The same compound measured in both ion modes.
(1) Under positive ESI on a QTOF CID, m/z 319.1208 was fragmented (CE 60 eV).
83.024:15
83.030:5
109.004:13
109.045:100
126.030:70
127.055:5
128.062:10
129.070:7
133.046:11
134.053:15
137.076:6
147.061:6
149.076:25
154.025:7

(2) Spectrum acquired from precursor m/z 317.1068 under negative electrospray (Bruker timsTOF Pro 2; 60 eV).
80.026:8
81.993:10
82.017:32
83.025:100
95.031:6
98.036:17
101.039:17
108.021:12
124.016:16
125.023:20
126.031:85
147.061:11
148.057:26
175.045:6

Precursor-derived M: 318.1135 from 319.1208 as [M+H]+; 318.1141 from 317.1068 as [M-H]-.
Q: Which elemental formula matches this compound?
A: C15H15FN4O3
Q: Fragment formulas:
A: from the [M+H]+ precursor, 149.076 C10H10F+, 134.053 C9H7F+, 109.045 C7H6F+, 109.004 C4HN2O2+, 83.024 C3H3N2O+
Q: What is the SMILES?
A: CC1c2ccc(F)cc2CCN1C(=O)c1[nH]c(=O)[nH]c(=O)c1N
